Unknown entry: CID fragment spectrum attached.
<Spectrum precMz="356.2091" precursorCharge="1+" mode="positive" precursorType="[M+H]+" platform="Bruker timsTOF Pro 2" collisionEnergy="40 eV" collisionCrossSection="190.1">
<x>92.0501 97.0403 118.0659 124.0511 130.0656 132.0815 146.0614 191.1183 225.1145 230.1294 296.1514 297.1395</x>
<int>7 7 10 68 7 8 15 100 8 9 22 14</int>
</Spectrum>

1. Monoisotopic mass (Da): 355.2008
2. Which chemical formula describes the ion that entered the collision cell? C19H26N5O2+
3. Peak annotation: 296.1514 C16H18N5O+; 230.1294 C13H16N3O+; 225.1145 C13H13N4+; 191.1183 C11H15N2O+; 146.0614 C9H8NO+; 132.0815 C9H10N+; 124.0511 C5H6N3O+; 118.0659 C8H8N+
4. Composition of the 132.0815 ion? C9H10N+
5. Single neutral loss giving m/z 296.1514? C3H8O
6. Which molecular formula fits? C19H25N5O2
7. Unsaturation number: 10
8. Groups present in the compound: lactam; aniline nitrogen; pyridine
9. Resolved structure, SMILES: CCN1C(=O)CC(CNc2nccnc2OC(C)C)C1c1cccnc1
